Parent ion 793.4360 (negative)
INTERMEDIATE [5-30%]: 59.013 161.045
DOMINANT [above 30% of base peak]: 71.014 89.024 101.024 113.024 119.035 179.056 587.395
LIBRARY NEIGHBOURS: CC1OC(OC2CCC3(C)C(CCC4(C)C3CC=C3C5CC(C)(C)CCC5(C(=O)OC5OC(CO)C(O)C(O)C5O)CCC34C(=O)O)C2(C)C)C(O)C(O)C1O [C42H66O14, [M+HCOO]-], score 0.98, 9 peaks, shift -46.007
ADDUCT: [M-H]-
FORMULA: C42H66O14
PRECURSOR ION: C42H65O14-
CLASS: Prenol lipids / Terpene glycosides
NAME: Quinovic acid 3-O-(6-deoxy-beta-D-glucopyranoside) 28-O-beta-D-glucopyranosyl ester
SMILES: CC1CCC2(C(=O)OC3OC(CO)C(O)C(O)C3O)CCC3(C(=O)O)C(=CCC4C5(C)CCC(OC6OC(C)C(O)C(O)C6O)C(C)(C)C5CCC43C)C2C1C
REPORTED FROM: Uncaria tomentosa, Tetraena coccinea and 2 more
INSTRUMENT: Orbitrap ID-X
COLLISION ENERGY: merged NCE 20/30/60
